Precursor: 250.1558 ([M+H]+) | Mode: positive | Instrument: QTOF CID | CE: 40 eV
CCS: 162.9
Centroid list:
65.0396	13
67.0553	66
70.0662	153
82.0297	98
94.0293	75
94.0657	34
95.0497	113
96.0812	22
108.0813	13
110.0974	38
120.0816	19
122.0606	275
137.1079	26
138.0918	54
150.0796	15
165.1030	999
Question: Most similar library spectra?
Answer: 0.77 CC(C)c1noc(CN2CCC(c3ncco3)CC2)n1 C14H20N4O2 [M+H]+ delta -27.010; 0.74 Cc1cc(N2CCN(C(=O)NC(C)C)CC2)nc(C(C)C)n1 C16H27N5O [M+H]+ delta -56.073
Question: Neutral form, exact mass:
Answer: 249.1477
Question: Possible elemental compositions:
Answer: C10H20FN3O3 (-1.4 ppm), C13H19N3O2 (+3.2 ppm), C11H24NO3P (-3.4 ppm), C12H24ClNO2 (-4.1 ppm), C8H20ClN7 (+6.6 ppm)
Question: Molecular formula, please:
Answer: C13H19N3O2
Question: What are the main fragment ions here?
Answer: 165.1030 C9H13N2O+; 122.0606 C7H8NO+; 70.0662 C4H8N+
Question: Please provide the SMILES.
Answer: C=CCNC(=O)CN1CCC(c2cnco2)CC1
